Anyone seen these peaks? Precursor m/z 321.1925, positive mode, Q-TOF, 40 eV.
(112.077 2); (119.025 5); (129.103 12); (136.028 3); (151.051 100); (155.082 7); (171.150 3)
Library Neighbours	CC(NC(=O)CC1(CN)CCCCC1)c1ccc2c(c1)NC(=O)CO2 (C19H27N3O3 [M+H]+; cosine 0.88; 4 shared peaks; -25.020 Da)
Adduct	[M+H]+
Neutral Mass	320.1848
Candidate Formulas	C16H24N4O3 (+1.2 ppm), C11H25ClN8O (+3.9 ppm), C10H25N8O2P (+4.4 ppm), C16H29FO3S (+9.6 ppm); 19 CHNOPSFCl formulas within 10 ppm
Formula	C16H24N4O3
Smiles	COc1cc(NC(=O)N2CC(N3CCOCC3)CC2C)ccn1
